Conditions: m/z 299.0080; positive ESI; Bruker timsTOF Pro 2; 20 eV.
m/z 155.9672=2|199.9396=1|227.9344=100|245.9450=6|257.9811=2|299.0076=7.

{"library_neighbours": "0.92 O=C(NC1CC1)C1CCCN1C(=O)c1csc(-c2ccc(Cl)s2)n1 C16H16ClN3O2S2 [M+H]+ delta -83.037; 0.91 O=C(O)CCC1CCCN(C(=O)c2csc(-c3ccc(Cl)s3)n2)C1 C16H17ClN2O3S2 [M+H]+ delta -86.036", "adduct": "[M+H]+", "formula": "C12H11ClN2OS2", "fragments": "227.9344 C8H3ClNOS2+", "smiles": "CN(C(=O)c1csc(-c2ccc(Cl)s2)n1)C1CC1"}
